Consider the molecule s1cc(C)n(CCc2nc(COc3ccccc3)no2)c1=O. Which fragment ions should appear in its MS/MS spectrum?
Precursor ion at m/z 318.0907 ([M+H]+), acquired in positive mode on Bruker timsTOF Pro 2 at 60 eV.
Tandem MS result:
abundant (over 30%) | 77.0386 [C6H5+], 104.0494, 116.0165 [C4H6NOS+], 122.0598, 132.0444, 149.0712 [C8H9N2O+]
less abundant (5 to 30%) | 73.0103, 80.0500, 88.0214 [C3H6NS+], 94.0651, 100.0219 [C4H6NS+], 107.0484 [C7H7O+], 108.0438, 120.0443, 121.0754
Ion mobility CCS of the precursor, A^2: 169.9
